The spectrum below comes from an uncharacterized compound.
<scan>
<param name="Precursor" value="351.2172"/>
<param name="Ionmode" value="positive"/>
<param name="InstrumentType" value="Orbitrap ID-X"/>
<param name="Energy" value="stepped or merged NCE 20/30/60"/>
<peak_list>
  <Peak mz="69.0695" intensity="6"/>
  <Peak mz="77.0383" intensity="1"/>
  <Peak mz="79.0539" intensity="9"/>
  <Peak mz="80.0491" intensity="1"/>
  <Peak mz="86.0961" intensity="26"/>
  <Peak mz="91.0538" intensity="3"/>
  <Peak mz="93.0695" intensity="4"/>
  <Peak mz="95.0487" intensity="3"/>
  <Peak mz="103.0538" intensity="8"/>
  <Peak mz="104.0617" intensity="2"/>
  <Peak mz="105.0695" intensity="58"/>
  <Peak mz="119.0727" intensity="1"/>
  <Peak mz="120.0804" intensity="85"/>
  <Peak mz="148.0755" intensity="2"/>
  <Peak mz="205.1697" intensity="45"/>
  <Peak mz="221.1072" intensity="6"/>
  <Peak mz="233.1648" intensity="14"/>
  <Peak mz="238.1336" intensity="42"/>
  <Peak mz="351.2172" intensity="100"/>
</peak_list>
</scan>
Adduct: [M+H]+
Neutral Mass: 350.2107
Precursor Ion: C21H27N4O+
Fragments: 205.1697 C13H21N2+; 120.0804 C8H10N+; 105.0695 C8H9+
Diagnostic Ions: 91.0538 = benzyl/tropylium
Formula: C21H26N4O
Rdbe: 11
Groups: amide, primary amine, benzene ring, imidazole
Smiles: CC(C)(C)C(N)C(=O)NCc1cccc(Cn2cnc3ccccc32)c1
